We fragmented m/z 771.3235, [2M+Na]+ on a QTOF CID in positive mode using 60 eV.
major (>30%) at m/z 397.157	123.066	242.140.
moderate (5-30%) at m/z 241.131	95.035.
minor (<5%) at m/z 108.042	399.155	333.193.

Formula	C20H26N2O3S
Fragments	241.131 C13H18N2NaO+, 108.042 C4H7NNaO+
Smiles	CCCNC(=O)CCN(c1ccc(C)cc1)S(=O)(=O)c1ccc(C)cc1
